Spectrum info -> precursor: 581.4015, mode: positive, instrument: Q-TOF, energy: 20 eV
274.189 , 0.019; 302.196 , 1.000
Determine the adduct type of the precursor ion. [2M+Na]+
Elemental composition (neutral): C14H25N5O
The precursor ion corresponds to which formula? C28H50N10NaO2+
Formula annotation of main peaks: 302.196 C14H25N5NaO+
Molecular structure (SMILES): CC(C)N(CCc1nn[nH]n1)C(=O)C1C(C)(C)C1(C)C
